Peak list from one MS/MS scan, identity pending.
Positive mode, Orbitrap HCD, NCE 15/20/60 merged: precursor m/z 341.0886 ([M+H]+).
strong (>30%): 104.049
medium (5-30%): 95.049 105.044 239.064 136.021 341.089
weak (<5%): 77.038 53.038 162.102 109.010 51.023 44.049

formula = C17H16N4S2
smiles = CN(C)N=C1SC(=Nc2ccccc2)C(=Nc2ccccc2)S1
name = 4,5-bis(phenylimino)-1,3-dithiolan-2-one dimethylhydrazone
